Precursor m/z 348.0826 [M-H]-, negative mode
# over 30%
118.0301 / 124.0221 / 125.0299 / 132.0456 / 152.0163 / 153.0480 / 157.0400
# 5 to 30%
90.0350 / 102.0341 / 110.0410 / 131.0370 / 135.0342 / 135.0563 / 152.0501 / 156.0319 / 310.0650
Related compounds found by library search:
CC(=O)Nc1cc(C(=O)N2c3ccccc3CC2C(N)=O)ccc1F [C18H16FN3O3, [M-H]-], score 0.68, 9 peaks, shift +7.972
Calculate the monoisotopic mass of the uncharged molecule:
349.0896
Candidate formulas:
C16H16FN3O3S (+0.7 ppm), C11H11N9O5 (+4.5 ppm), C9H19ClF2N5O3P (+4.8 ppm), C8H15ClF3N7O3 (+6.2 ppm); 96 CHNOPSFCl formulas within 10 ppm
MolecularFormula:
C16H16FN3O3S
Peak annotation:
157.0400 C9H5N2O-; 153.0480 C7H6FN2O-; 132.0456 C8H6NO-
What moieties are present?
amide; benzene ring; thiophene; aryl fluoride
What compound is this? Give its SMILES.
CC(=O)Nc1cc(C(=O)Nc2sc(C)c(C)c2C(N)=O)ccc1F
Identify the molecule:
2-(3-acetamido-4-fluorobenzamido)-4,5-dimethylthiophene-3-carboxamide
Which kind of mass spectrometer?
Bruker timsTOF Pro 2
Which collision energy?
60 eV
CCS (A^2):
182.8
